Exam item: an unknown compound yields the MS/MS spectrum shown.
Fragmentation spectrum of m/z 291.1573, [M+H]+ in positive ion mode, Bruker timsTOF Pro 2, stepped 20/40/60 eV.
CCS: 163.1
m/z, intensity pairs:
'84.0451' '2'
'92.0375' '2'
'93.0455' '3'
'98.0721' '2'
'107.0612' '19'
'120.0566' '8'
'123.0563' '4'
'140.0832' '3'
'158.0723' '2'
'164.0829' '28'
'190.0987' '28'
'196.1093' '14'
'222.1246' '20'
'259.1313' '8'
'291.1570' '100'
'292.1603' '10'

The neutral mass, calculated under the [M+H]+ assumption, is 291.1573 - 1.0073 = 290.1500 Da.
For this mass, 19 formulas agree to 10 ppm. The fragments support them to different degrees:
C13H18N6O2 +3.1 ppm, 93%
C8H19ClN10 +6.0 ppm, 82%
C17H22O4 -6.2 ppm, 74%
C8H16F2N10 -9.4 ppm, 65%
The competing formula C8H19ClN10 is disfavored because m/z 259.1313, explained by C13H18N6O2 as C12H15N6O+, is not a subformula ion of it.
In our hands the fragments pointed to C13H18N6O2: +3.1 ppm, RDBE 8.
What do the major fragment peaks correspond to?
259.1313 C12H15N6O+, loss of methanol (CH4O)
222.1246 C11H16N3O2+, loss of C2H3N3
196.1093 C9H14N3O2+, loss of C4H5N3
190.0987 C10H12N3O+, loss of C3H7N3O
164.0829 C8H10N3O+, loss of C5H9N3O
123.0563 C6H7N2O+, loss of C7H12N4O
120.0566 C6H6N3+, loss of C7H13N3O2
107.0612 C6H7N2+, loss of C7H12N4O2
Pieces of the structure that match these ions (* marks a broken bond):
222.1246 *C1CC(OC)CN1c1nc(C)cc(OC)n1
196.1093 *C(CN(*)c1nc(C)cc(OC)n1)OC
123.0563 *c1nc(C)cc(OC)n1
Answer: C13H18N6O2, c1(OC)cc(C)nc(N2CC(OC)CC2c2ncn[nH]2)n1
